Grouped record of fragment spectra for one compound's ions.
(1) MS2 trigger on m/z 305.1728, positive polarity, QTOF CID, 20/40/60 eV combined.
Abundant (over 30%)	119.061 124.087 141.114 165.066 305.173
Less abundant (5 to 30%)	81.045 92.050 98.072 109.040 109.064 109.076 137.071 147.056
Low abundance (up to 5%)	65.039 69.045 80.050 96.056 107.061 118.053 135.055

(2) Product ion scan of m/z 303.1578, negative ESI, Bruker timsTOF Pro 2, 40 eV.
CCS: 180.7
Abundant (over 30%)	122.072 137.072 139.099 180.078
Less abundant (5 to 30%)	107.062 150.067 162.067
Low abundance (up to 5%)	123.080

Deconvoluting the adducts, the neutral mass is 304.1655 from 305.1728 as [M+H]+, 304.1651 from 303.1578 as [M-H]-.
Predicted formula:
C14H20N6O2
Top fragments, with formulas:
from the [M+H]+ precursor, 165.066 C8H9N2O2+; 141.114 C6H13N4+; 124.087 C6H10N3+; 119.061 C7H7N2+; 92.050 C6H6N+
Enter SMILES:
CCc1nc(C(C)NC(=O)c2c[nH]nc2C2CCOC2)n[nH]1
